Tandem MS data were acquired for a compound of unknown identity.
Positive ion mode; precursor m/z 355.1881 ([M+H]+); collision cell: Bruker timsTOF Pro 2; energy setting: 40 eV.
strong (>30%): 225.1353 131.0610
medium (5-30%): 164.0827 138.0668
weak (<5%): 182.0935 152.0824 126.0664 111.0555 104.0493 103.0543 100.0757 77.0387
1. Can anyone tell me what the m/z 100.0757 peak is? C5H10NO+
2. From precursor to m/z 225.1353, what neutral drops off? C8H6N2
3. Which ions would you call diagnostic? 100.0757 = methylene-morpholinium; 77.0387 = phenyl
4. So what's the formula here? C18H22N6O2
5. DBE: 11
6. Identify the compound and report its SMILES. n1(C)ccnc(NCC2CN(Cc3ccc4cn[nH]c4c3)CCO2)c1=O
7. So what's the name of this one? 3-[({4-[(1H-indazol-6-yl)methyl]morpholin-2-yl}methyl)amino]-1-methyl-1,2-dihydropyrazin-2-one
